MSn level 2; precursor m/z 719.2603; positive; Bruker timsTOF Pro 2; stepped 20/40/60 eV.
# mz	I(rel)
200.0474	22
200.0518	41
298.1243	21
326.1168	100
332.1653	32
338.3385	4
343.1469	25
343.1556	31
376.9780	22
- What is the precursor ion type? [2M+H]+
- So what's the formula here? C21H17N3O3
- Which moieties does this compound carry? lactone, amide, benzene ring, pyrimidine
- Structure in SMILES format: O=C(NCc1ncccn1)c1ccc2c(c1)CC(c1ccccc1)OC2=O
